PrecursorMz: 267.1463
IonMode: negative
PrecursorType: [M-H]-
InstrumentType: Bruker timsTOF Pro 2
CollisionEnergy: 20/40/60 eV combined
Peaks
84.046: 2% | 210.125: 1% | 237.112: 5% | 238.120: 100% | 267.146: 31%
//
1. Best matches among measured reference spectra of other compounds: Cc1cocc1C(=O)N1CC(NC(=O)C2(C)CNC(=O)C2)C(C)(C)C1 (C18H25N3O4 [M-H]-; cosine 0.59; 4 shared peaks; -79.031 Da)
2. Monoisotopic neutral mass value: 268.1535
3. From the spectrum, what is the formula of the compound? C12H20N4O3
4. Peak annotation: 238.120 C11H16N3O3-; 237.112 C11H15N3O3-
5. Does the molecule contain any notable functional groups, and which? amide, lactam, urea
6. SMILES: CC(CNC(=O)C1CNC(=O)N1)CN1CCCC1=O
